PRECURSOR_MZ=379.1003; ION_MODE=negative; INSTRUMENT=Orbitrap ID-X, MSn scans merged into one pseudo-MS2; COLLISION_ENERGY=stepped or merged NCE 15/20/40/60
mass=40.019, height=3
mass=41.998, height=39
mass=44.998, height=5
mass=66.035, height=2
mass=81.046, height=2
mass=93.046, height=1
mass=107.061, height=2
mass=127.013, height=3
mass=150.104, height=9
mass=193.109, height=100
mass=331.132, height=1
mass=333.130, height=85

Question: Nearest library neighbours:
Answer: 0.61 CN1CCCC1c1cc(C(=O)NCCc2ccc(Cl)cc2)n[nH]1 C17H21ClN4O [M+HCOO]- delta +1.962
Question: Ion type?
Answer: [M+Cl]-
Question: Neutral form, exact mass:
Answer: 344.1307
Question: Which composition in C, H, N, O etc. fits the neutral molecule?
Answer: C17H20N4O2S
Question: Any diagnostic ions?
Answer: 41.998 = cyanate
Question: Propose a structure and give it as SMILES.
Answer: CSCCNC(=O)c1cc(-c2ccco2)nc2c1cnn2C(C)C
